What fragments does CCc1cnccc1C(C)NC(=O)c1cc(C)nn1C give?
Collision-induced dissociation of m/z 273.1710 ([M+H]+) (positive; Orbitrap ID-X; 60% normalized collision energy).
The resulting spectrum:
93.057	18	C6H7N+
106.065	22	C7H8N+
108.081	81	C7H10N+
118.065	49	C8H8N+
119.060	11	C7H7N2+
121.076	58	C7H9N2+
122.096	15	C8H12N+
123.055	99	C6H7N2O+
134.096	39	C9H12N+
135.092	100	C8H11N2+
177.102	15	C10H13N2O+
